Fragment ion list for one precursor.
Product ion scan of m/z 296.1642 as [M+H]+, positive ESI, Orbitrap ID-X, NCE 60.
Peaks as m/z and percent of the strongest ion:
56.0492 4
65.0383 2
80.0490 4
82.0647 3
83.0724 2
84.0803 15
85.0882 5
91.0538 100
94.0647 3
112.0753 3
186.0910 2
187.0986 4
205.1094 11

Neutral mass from [M+H]+: 296.1642 - 1.0073 = 295.1569 Da.
Within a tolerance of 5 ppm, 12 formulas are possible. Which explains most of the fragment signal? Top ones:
C19H21NO2 -1.0 ppm, 100%
C14H22ClN5 +1.9 ppm, 98%
C16H22FNO3 -4.9 ppm, 99%
In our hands C19H21NO2 and C16H22FNO3 covered the product ions equally; we went with C19H21NO2 (-1.0 ppm, RDBE 10).
The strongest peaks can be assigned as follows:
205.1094 C12H15NO2+, loss of C7H7
91.0538 C7H7+, loss of C12H15NO2; benzyl/tropylium
85.0882 C5H11N+, loss of C14H11O2
84.0803 C5H10N+, loss of C14H12O2; tetrahydropyridinium (piperidine type)
80.0490 C5H6N+, loss of C14H16O2
Match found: C19H21NO2 / O=C(c1ccc(OCc2ccccc2)cc1)C1CCNCC1
